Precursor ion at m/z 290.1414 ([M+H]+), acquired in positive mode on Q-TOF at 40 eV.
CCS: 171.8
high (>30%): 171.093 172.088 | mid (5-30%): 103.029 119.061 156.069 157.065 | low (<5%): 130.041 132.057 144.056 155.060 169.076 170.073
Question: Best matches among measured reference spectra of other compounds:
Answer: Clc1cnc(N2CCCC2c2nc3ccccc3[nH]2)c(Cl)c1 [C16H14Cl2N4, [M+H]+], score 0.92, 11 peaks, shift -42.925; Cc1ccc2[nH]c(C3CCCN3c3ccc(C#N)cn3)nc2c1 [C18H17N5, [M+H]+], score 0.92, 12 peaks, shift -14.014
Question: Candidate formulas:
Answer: C14H24FNS2 (+2.4 ppm), C17H15N5 (+4.8 ppm), C11H22F3NO2S (+6.2 ppm), C16H19NO4 (+9.4 ppm); 22 CHNOPSFCl formulas within 10 ppm
Question: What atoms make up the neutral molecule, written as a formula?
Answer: C17H15N5
Question: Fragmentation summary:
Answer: 172.088 C10H10N3+; 171.093 C11H11N2+; 157.065 C9H7N3+; 156.069 C10H8N2+; 130.041 C7H4N3+; 119.061 C7H7N2+; 103.029 C6H3N2+
Question: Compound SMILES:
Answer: N#Cc1ccc(N2CCCC2c2nc3ccccc3[nH]2)nc1
